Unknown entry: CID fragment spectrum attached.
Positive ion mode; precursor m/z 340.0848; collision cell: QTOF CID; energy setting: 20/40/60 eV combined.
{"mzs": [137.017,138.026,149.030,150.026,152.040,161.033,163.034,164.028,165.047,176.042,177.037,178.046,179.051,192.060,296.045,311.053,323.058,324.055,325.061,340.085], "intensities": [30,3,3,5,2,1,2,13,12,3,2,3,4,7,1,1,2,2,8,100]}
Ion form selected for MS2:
[M+H]+
Neutral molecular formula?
C14H12F3N5S
Structure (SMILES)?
CCc1cc2c(NCc3nccc(C(F)(F)F)n3)ncnc2s1
